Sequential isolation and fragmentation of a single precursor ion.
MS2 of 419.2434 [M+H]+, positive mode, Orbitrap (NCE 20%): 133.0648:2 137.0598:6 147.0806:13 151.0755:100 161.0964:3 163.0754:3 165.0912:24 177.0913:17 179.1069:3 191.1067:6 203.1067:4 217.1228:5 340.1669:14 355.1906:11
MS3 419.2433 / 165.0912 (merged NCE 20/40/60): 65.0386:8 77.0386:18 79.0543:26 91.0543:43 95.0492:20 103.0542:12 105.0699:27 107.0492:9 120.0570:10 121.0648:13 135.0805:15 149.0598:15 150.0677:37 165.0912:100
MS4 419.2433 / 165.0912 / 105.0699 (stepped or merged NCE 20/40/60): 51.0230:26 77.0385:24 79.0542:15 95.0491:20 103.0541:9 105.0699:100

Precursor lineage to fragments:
C24H35O6+, minus C14H22O4 gives C10H13O2+, minus C2H4O2 gives C8H9+
{"formula": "C24H34O6", "smiles": "COCC(Cc1ccc(OC)c(OC)c1)C(COC)Cc1ccc(OC)c(OC)c1", "name": "Phyllanthin", "reported_from": "Phyllanthus niruri, Phyllanthus amarus and others"}
